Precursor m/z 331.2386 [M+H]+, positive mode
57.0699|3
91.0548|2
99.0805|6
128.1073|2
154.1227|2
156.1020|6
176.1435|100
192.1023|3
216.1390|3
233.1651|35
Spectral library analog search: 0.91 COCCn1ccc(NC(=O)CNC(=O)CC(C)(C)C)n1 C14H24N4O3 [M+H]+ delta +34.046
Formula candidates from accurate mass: C13H30N8S (-0.3 ppm), C17H31FN2O3 (-1.7 ppm), C20H30N2O2 (+1.8 ppm), C19H35ClO2 (-3.7 ppm), C15H31ClN6 (+4.4 ppm); 7 CHNOPSFCl formulas within 5 ppm
Neutral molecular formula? C20H30N2O2
Structure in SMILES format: C(C(=O)NCC(=O)N1CCCC1CCc1ccccc1)C(C)(C)C
Instrument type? Orbitrap ID-X
CE: 30% (normalized)
